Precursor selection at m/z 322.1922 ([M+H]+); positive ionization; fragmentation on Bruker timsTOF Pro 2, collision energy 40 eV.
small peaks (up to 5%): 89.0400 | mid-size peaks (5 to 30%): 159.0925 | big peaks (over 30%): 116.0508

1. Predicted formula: C20H23N3O
2. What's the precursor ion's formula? C20H24N3O+
3. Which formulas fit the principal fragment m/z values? 159.0925 C10H11N2+; 116.0508 C8H6N+; 89.0400 C7H5+
4. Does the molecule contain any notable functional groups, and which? amide, tertiary amine, nitrile, benzene ring
5. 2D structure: Cc1cc(C)c(NC(=O)CN(C)Cc2ccc(C#N)cc2)c(C)c1
